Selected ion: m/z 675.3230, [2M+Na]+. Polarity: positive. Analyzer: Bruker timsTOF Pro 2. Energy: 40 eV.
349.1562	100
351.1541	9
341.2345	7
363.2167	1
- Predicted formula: C16H26N2O3S
